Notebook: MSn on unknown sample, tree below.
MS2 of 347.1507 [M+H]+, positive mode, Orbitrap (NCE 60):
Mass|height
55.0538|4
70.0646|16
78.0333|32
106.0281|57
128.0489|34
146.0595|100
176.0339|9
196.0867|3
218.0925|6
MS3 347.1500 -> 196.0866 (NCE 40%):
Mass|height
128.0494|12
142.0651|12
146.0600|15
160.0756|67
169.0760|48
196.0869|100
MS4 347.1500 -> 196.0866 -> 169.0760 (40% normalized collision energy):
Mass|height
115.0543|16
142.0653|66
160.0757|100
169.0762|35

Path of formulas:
C20H19N4O2+ -(C8H9NO2)-> C12H10N3+ -(CHN)-> C11H9N2+
Formula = C20H18N4O2
Smiles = O=C(NC1CCN(C(=O)c2ccncc2)C1)c1ccc2ccccc2n1
